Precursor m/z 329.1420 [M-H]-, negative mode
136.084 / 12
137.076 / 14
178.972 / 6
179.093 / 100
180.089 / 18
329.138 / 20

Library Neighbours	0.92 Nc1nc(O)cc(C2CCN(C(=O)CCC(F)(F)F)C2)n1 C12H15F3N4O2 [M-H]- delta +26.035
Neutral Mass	330.1492
Formula	C17H19FN4O2
Fragments	179.093 C8H11N4O-
Name	1-[3-(2-amino-6-hydroxypyrimidin-4-yl)pyrrolidin-1-yl]-2-(2-fluoro-5-methylphenyl)ethan-1-one
Smiles	n1c(C2CCN(C(=O)Cc3cc(C)ccc3F)C2)cc(O)nc1N
Instrument	Bruker timsTOF Pro 2
Collision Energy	stepped 20/40/60 eV
Ccs	184.8
